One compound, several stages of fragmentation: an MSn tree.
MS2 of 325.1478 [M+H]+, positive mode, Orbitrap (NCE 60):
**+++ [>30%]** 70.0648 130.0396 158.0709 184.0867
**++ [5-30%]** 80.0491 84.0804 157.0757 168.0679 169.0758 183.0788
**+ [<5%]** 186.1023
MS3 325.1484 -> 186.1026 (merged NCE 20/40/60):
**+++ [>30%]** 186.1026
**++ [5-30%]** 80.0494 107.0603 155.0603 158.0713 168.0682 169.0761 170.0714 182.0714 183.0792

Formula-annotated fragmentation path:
C18H21N4S+ -(C7H9NS)-> C11H12N3+
FORMULA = C18H20N4S
SMILES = N#Cc1ncccc1N1CCC(N2CCc3sccc3C2)CC1
